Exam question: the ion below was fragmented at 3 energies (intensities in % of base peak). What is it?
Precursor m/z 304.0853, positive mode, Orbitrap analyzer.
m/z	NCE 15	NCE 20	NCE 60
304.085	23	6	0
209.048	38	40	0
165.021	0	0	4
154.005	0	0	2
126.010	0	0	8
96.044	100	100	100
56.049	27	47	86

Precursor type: [M+H]+
MS2 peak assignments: 209.048 C10H10ClN2O+, 96.044 C5H6NO+, 56.049 C3H6N+
Proposed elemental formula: C15H14ClN3O2
Predicted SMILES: O=C(Nc1ccccc1Cl)N1CC(Oc2ccncc2)C1
